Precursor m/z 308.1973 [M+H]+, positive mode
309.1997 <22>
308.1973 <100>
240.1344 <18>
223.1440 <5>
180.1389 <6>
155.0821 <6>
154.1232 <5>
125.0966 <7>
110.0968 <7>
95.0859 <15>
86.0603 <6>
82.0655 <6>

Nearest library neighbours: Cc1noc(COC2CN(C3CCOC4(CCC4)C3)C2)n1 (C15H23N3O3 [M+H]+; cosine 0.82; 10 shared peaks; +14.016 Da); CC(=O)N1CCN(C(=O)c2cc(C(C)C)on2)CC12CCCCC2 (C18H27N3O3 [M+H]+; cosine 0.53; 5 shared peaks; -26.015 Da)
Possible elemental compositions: C16H25N3O3 (+1.4 ppm), C10H26N7O2P (+4.8 ppm), C14H24F3N3O (+9.4 ppm); 14 CHNOPSFCl formulas within 10 ppm
What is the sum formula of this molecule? C16H25N3O3
Groups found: tertiary amine
Candidate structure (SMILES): CCc1noc(COC2CN(C3CCOC4(CCC4)C3)C2)n1
Which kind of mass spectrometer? Bruker timsTOF Pro 2
CE: 20/40/60 eV combined
Collision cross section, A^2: 177.5
